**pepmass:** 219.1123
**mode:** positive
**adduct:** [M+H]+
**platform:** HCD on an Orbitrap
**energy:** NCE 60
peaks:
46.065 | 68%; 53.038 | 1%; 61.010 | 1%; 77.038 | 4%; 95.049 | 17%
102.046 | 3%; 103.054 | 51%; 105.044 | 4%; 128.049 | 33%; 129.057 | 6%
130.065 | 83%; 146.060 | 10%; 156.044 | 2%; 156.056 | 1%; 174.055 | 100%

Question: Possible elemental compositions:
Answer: C7H15ClN6 (+1.6 ppm), C12H14N2O2 (-2.3 ppm), C7H14F4N2O (+3.7 ppm)
Question: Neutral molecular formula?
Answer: C12H14N2O2
Question: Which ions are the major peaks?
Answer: 174.055 C10H8NO2+; 130.065 C9H8N+; 46.065 C2H8N+
Question: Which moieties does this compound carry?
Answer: carboxylic acid; tertiary amine; benzene ring; indole
Question: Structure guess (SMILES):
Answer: CN(C)Cc1c[nH]c2ccc(C(=O)O)cc12
